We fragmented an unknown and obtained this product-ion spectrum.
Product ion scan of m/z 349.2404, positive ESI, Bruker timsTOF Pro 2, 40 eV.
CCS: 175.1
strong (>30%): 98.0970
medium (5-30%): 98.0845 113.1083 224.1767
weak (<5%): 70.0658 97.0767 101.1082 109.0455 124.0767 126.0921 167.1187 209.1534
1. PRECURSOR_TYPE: [M+H]+
2. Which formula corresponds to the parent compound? C19H29FN4O
3. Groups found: tertiary amine; urea; benzene ring; piperidine; piperazine; aryl fluoride
4. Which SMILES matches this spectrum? CN1CCN(CC2CCN(C(=O)NCc3cccc(F)c3)CC2)CC1
